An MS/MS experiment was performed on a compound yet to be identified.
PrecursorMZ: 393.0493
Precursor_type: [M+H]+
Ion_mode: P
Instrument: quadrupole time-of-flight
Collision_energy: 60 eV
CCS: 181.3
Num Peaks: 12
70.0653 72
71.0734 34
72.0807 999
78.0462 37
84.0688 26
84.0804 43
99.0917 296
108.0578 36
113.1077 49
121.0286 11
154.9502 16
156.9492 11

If [M+H]+ is correct, the neutral compound is 393.0493 - 1.0073 = 392.0420 Da.
Allowing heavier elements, C14H21BrN2O4S fits at +3.8 ppm (RDBE 5).
Fragment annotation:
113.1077 C6H13N2+, loss of C8H9BrO4S
99.0917 C5H11N2+, loss of C9H11BrO4S
84.0804 C5H10N+, loss of C9H12BrNO4S
72.0807 C4H10N+, loss of C10H12BrNO4S
70.0653 C4H8N+, loss of C10H14BrNO4S
Pieces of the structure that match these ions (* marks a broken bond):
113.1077 *N1CCN(CC)CC1
99.0917 *CN1CCN(*)CC1
The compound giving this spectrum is 1-(4-bromo-2,5-dimethoxybenzenesulfonyl)-4-ethylpiperazine, C14H21BrN2O4S, SMILES S(=O)(=O)(c1cc(OC)c(Br)cc1OC)N1CCN(CC)CC1.
